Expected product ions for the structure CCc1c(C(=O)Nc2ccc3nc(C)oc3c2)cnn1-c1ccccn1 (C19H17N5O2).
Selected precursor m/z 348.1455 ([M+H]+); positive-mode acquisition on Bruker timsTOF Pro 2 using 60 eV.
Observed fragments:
high [>30%]: 145.0764 78.0344 [C5H4N+]
mid [5-30%]: 200.0826 [C11H10N3O+] 172.0875 [C10H10N3+] 157.0639 155.0607 [C10H7N2+] 147.0560 [C8H7N2O+] 143.0712 131.0620 [C8H7N2+] 119.0606 [C7H7N2+] 117.0576 105.0453 [C6H5N2+]
Ion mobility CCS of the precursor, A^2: 189.8
